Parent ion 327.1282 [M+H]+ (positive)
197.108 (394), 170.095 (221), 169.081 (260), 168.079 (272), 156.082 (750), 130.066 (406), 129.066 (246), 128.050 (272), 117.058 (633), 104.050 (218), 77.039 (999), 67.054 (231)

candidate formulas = C9H20ClFN8S (+1.5 ppm), C15H25Cl2FO2 (-2.0 ppm), C17H18N4OS (+2.4 ppm), C11H21Cl2FN6 (+6.3 ppm), C18H19N2O2P (+7.7 ppm); 54 CHNOPSFCl formulas within 10 ppm
formula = C17H18N4OS
fragments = 197.108 C13H13N2+; 168.079 C12H10N+; 77.039 C6H5+
diagnostic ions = 77.039 = phenyl
smiles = Cc1nc(CSCc2nn(-c3ccccc3)c3c2CCC3)no1
name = 5-methyl-3-{[({1-phenyl-1H,4H,5H,6H-cyclopenta[c]pyrazol-3-yl}methyl)sulfanyl]methyl}-1,2,4-oxadiazole
instrument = Bruker timsTOF Pro 2
collision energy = 60 eV
ccs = 175.4
